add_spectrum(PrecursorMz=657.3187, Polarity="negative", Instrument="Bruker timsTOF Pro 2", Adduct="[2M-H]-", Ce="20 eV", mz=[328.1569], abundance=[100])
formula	C19H23NO4
fragments	328.1569 C19H22NO4-
rdbe	9
